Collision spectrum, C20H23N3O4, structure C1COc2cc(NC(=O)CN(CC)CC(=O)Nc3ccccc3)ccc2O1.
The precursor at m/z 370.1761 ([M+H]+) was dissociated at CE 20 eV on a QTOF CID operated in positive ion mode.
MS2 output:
Ion m/z   Intensity annotation
-----------------------------
106.065   0.02      C7H8N+
164.071   0.08      C9H10NO2+
191.119   0.87      C11H15N2O+
249.124   1.00      C13H17N2O3+
370.176   0.24      C20H24N3O4+
